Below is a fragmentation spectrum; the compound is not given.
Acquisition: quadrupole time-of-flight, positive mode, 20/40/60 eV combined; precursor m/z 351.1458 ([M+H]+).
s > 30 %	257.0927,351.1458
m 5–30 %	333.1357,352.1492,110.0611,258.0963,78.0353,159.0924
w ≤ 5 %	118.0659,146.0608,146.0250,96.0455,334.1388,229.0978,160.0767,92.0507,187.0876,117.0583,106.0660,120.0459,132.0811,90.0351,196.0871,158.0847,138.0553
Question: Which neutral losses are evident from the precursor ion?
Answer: H2O (water) to 333.1357
Question: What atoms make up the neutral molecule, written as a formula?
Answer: C19H18N4O3
Question: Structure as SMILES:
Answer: Cc1noc(C)c1CC(=O)Nc1cccc(C(=O)Nc2ccccn2)c1
